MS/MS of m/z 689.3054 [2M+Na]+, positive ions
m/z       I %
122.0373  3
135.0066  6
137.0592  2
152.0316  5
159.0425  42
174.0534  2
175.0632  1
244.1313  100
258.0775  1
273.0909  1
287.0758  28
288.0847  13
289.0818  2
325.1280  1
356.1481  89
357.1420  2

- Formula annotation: C18H23NO5
- What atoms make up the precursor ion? C36H46N2NaO10+
- Fragment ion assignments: 288.0847 C13H15NNaO5+; 244.1313 C13H19NNaO2+; 159.0425 C8H8NaO2+; 152.0316 C5H7NNaO3+; 122.0373 C7H6O2+
- What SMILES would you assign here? COc1cccc(CNC(=O)C2CC2C(=O)O)c1OC1CCCC1
- Which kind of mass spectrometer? Bruker timsTOF Pro 2
- CE: 60 eV
- CCS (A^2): 244.4
